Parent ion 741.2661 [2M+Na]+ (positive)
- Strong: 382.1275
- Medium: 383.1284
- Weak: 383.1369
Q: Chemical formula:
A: C20H17N5O2
Q: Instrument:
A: Bruker timsTOF Pro 2
Q: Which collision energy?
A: 40 eV
Q: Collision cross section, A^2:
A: 263.4
